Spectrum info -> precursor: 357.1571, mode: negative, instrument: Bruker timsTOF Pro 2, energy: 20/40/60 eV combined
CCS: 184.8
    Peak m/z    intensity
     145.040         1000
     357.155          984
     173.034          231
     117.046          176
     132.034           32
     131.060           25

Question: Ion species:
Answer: [M-H]-
Question: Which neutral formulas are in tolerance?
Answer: C10H24ClFN8O3 (0.0 ppm), C18H22N4O4 (+0.8 ppm), C14H26F3N2O3P (+3.0 ppm), C9H21F3N10S (+5.7 ppm); 67 CHNOPSFCl formulas within 10 ppm
Question: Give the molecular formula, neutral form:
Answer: C18H22N4O4
Question: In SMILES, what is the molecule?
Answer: CNC(=O)C12CCOCC1CN(C(=O)Cn1c(=O)[nH]c3ccccc31)C2
